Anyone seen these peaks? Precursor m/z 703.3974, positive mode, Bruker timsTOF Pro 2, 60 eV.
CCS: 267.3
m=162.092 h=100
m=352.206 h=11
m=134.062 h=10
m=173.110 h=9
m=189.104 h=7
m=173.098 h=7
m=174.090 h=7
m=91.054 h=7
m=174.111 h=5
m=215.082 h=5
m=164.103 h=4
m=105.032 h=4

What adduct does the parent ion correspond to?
[2M+H]+
Molecular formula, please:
C21H25N3O2
Q: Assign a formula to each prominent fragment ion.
189.104 C11H13N2O+; 173.110 C11H13N2+; 162.092 C10H12NO+; 134.062 C8H8NO+; 91.054 C7H7+
How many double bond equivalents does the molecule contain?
11
What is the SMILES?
CN(C)Cc1ccc(C(=O)NC2CCC(=O)NC2c2ccccc2)cc1
